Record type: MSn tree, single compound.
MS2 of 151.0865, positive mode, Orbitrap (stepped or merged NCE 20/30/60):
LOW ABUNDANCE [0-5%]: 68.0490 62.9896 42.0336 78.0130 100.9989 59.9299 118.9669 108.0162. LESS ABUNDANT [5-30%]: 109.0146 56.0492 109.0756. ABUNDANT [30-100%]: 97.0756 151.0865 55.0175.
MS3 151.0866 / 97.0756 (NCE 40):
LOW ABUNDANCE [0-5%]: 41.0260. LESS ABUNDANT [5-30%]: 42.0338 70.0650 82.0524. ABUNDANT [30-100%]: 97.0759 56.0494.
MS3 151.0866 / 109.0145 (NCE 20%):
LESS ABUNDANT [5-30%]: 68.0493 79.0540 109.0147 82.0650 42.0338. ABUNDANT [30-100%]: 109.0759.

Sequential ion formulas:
C8H11N2O+, minus C3H2O gives C5H9N2+
{"adduct": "[M+H-H2O]+", "formula": "C8H12N2O2", "smiles": "Cc1cc(C)n(CCC(=O)O)n1", "name": "3-(3,5-dimethyl-1H-pyrazol-1-yl)propanoic acid"}
